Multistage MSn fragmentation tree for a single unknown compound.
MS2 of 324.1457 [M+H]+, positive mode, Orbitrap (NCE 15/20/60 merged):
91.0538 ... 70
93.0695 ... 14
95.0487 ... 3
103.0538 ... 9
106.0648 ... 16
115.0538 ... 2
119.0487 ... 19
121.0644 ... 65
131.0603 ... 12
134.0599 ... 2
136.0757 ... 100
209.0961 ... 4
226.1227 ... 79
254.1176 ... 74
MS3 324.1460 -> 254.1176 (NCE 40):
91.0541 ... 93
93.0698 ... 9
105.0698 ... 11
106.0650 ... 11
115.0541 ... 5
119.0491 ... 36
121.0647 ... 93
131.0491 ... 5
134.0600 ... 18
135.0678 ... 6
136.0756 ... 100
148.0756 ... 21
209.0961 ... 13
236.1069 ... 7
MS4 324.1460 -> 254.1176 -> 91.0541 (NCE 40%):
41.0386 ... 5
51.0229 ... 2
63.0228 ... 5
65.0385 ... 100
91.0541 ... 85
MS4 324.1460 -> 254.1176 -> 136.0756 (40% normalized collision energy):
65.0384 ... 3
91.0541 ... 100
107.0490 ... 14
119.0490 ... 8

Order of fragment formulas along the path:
C17H18N5O2+ -(CH2N4)-> C16H16NO2+ -(C9H9NO2)-> C7H7+
C17H18N5O2+ -(CH2N4)-> C16H16NO2+ -(C8H6O)-> C8H10NO+
Q: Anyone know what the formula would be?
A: C17H17N5O2
Q: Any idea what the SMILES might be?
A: n1ncn(C(C(=O)NCCc2ccc(O)cc2)c2ccccc2)n1
